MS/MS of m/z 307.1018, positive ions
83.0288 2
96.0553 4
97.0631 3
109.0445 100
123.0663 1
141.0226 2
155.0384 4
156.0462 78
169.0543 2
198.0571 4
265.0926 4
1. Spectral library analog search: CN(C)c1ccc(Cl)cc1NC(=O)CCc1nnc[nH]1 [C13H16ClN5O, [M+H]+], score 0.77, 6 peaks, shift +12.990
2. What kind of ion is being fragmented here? [M+H]+
3. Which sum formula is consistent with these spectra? C14H15FN4OS
4. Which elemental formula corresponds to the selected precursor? C14H16FN4OS+
5. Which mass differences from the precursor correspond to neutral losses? C2H2O (ketene) to 265.0926
6. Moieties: amide, thioether, benzene ring, aryl fluoride
7. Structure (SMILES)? CC(=O)N1CCCn2c(SCc3ccc(F)cc3)nnc21
8. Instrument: Orbitrap ID-X
9. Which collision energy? 60% (normalized)
